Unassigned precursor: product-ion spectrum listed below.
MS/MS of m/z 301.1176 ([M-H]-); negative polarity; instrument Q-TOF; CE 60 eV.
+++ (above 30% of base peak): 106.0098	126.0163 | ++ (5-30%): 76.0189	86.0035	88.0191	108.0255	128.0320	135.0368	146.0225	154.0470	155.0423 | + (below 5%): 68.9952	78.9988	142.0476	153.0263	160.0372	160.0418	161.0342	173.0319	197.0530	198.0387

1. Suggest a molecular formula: C14H17F3N2O2
2. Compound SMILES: O=C(CC1(O)CCCC1)NCc1cccc(C(F)(F)F)n1
3. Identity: 2-(1-hydroxycyclopentyl)-N-{[6-(trifluoromethyl)pyridin-2-yl]methyl}acetamide
